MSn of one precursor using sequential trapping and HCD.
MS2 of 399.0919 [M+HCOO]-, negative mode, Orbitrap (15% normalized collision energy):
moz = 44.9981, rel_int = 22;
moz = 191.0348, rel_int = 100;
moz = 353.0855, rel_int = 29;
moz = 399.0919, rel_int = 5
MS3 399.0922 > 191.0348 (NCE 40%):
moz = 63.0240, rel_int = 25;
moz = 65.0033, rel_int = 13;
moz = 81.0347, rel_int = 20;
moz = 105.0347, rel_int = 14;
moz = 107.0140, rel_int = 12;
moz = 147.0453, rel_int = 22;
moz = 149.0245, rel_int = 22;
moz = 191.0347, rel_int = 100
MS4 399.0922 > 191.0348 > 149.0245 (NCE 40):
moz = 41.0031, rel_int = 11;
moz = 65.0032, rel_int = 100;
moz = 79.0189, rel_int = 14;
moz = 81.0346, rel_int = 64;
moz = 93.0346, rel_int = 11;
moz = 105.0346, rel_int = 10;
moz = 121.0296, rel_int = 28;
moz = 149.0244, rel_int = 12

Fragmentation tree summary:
C17H19O11- -(C7H12O7)-> C10H7O4- -(C2H2O)-> C8H5O3-
Give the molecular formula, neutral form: C16H18O9. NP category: Polyketides / Chromanes / Chromones. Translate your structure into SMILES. Cc1cc(=O)c2c(O)cc(OC3OC(CO)C(O)C(O)C3O)cc2o1. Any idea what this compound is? Undulatoside A.
